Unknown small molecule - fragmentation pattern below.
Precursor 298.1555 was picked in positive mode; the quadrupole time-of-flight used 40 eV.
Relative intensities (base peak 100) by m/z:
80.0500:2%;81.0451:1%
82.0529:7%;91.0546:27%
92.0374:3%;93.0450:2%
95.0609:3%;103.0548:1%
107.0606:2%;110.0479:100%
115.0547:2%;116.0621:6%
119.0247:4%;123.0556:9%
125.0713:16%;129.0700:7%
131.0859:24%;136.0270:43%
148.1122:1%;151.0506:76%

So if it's [M+H]+, the molecule itself is 298.1555 - 1.0073 = 297.1482 Da.
Mass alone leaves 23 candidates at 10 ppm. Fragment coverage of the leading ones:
C17H19N3O2 +1.7 ppm, 100%
C14H20FN3O3 -2.2 ppm, 100%
C14H23N3O2S -9.7 ppm, 100%
Tie-break: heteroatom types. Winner C17H19N3O2 (+1.7 ppm, RDBE 10); runner-up C14H20FN3O3 needs more element kinds.
Fragment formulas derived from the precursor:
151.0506 C7H7N2O2+, loss of C10H13N
136.0270 C6H4N2O2+, loss of C11H16N
131.0859 C10H11+, loss of C7H9N3O2
125.0713 C6H9N2O+, loss of C11H11NO
123.0556 C6H7N2O+, loss of C11H13NO
110.0479 C5H6N2O+, loss of C12H14NO
91.0546 C7H7+, loss of C10H13N3O2; benzyl/tropylium
The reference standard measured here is 1-[cyclopropyl(phenyl)methyl]-3-(2-methoxypyridin-3-yl)urea, C17H19N3O2, COc1ncccc1NC(=O)NC(c1ccccc1)C1CC1.
